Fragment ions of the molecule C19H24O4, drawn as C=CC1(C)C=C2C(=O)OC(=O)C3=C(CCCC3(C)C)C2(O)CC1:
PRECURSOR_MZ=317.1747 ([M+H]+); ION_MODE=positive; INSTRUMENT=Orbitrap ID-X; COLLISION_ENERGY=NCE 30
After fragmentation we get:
above 30% of base peak	253.159
5-30%	299.165,281.154,271.170,255.175,239.144,235.149,225.164,225.091,183.117,169.101,155.086
